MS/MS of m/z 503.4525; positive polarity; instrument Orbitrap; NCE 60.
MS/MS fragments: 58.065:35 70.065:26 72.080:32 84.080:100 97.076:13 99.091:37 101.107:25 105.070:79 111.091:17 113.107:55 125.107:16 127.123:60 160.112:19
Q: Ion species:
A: [M+H]+
Q: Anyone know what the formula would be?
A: C28H54N8
Q: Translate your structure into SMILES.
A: c1cc(CN2CCCNCCNCCCNCC2)ccc1CN1CCCNCCNCCCNCC1
Q: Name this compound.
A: Plerixafor
